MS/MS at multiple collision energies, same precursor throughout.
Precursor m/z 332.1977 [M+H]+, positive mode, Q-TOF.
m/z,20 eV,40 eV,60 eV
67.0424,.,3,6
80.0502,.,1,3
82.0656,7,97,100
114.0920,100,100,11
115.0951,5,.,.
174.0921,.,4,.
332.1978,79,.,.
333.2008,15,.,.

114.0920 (C6H12NO+) dominates at low energy and 82.0656 (C5H8N+) at high energy.
FRAGMENTS	114.0920 C6H12NO+, 82.0656 C5H8N+
FORMULA	C18H25N3O3
SMILES	COC1CC(C(=O)NCc2cccc(N3CCCC3=O)c2)N(C)C1
NAME	(2S,4S)-4-methoxy-1-methyl-N-{[3-(2-oxopyrrolidin-1-yl)phenyl]methyl}pyrrolidine-2-carboxamide
